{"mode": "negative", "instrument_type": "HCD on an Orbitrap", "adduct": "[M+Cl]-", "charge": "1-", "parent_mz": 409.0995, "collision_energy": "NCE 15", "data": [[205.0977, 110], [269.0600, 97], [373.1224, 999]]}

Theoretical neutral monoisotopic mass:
374.1300
Empirical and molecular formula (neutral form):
C19H22N2O4S
Deduce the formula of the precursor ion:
C19H22ClN2O4S-
Top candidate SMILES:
COc1ccc(NS(=O)(=O)CCc2ccccc2)cc1N1CCCC1=O
